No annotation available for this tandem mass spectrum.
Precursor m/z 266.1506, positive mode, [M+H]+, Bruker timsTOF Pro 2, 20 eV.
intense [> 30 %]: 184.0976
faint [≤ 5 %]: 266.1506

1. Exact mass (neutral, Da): 265.1426
2. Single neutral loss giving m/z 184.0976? C4H6N2
3. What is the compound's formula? C13H19N3O3
4. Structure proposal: Cc1nccn1CCCC(=O)N1CCC(C(=O)O)C1
